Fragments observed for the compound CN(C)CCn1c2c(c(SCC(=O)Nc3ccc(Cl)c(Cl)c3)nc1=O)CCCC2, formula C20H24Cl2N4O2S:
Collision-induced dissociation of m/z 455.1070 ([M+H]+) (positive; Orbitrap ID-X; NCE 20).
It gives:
72.0803(100%) [C4H10N+]
249.0690(2%) [C12H13N2O2S+]
294.1273(47%) [C14H20N3O2S+]
410.0496(9%) [C18H18Cl2N3O2S+]
455.1069(6%) [C20H25Cl2N4O2S+]
